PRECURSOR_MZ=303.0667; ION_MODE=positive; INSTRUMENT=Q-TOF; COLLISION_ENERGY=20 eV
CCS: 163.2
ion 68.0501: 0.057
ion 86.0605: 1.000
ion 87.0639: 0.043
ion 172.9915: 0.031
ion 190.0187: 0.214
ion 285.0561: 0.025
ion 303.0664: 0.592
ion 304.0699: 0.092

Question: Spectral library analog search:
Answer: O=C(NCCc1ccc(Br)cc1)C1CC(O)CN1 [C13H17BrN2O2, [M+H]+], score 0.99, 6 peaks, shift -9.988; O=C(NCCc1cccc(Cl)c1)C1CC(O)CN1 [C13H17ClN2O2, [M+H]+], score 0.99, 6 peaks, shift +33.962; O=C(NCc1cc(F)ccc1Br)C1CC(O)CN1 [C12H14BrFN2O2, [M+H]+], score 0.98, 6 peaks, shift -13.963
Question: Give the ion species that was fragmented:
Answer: [M+H]+
Question: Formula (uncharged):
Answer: C13H16Cl2N2O2
Question: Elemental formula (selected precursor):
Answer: C13H17Cl2N2O2+
Question: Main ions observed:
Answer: 190.0187 C8H10Cl2N+, 86.0605 C4H8NO+, 68.0501 C4H6N+
Question: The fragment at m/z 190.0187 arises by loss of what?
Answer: C5H7NO2
Question: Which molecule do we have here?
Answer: N-[2-(2,3-dichlorophenyl)ethyl]-4-hydroxypyrrolidine-2-carboxamide
Question: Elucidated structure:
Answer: O=C(NCCc1cccc(Cl)c1Cl)C1CC(O)CN1
